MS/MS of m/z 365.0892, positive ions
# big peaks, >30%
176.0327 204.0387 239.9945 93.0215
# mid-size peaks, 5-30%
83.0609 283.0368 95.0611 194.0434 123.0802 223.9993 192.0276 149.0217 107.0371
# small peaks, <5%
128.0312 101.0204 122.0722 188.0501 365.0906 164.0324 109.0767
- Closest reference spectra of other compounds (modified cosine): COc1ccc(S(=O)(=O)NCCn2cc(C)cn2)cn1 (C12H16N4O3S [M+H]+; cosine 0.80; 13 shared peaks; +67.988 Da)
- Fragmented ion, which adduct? [M+H]+
- Neutral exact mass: 364.0817
- Formulas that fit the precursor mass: C13H15F3N4O3S (+0.6 ppm), C18H12N4O5 (+3.2 ppm), C15H13F5N2O3 (-7.4 ppm), C12H23ClFO7P (-9.5 ppm); 139 CHNOPSFCl formulas within 10 ppm
- Neutral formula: C13H15F3N4O3S
- What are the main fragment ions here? 283.0368 C9H10F3N2O3S+, 239.9945 C7H5F3NO3S+, 223.9993 C7H5F3NO2S+, 176.0327 C7H5F3NO+, 83.0609 C4H7N2+
- Product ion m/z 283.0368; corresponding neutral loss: C4H6N2
- Functional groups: sulfonamide; pyridine; pyrazole; trifluoromethyl
- Give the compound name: N-[2-(4-methyl-1H-pyrazol-1-yl)ethyl]-6-(2,2,2-trifluoroethoxy)pyridine-3-sulfonamide
- Write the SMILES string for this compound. Cc1cnn(CCNS(=O)(=O)c2ccc(OCC(F)(F)F)nc2)c1
- Which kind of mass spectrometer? Bruker timsTOF Pro 2
- Collision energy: 40 eV
- CCS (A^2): 182.2
